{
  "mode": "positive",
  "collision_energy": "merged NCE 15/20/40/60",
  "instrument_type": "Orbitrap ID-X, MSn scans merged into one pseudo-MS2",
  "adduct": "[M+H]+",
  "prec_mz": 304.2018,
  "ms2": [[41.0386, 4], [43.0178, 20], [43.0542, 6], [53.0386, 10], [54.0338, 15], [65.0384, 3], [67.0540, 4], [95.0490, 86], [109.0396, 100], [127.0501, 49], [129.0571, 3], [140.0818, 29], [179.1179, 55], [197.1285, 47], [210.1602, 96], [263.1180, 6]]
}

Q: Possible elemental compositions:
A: C17H25N3O2 (-0.5 ppm), C12H26ClN7 (+2.3 ppm), C12H25F4N3O (+3.8 ppm), C10H22FN9O (+4.6 ppm); 6 CHNOPSFCl formulas within 5 ppm
Q: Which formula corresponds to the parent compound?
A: C17H25N3O2
Q: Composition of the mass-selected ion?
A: C17H26N3O2+
Q: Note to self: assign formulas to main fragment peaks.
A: 210.1602 C11H20N3O+; 179.1179 C10H15N2O+; 140.0818 C6H10N3O+; 109.0396 C5H5N2O+; 95.0490 C6H7O+; 54.0338 C3H4N+; 53.0386 C4H5+; 43.0178 C2H3O+
Q: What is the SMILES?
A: CCC(CC)n1nc(C(=O)N(C)Cc2ccc(C)o2)cc1C
